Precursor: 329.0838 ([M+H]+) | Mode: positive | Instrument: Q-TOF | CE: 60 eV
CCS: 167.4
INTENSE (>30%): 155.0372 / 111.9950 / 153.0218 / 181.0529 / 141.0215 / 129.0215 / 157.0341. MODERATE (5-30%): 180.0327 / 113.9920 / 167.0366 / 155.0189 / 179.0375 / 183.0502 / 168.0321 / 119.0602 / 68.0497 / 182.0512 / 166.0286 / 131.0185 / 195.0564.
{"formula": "C13H17ClN4O2S", "smiles": "NC(=O)CSCC(=O)N1CCN(c2ccc(Cl)cn2)CC1"}
